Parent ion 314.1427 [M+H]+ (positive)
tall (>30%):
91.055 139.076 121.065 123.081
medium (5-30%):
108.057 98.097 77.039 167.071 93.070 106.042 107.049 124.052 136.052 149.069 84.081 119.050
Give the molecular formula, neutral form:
C15H23NO4S
Best-matching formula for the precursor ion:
C15H24NO4S+
Assigned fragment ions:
139.076 C8H11O2+, 123.081 C8H11O+, 121.065 C8H9O+, 108.057 C7H8O+, 91.055 C7H7+
Structure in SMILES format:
COc1cc(S(=O)(=O)N2CCCC(C)C2)c(OC)cc1C
State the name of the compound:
1-(2,5-dimethoxy-4-methylbenzenesulfonyl)-3-methylpiperidine
Instrument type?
Bruker timsTOF Pro 2
Collision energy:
40 eV
CCS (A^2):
168.5
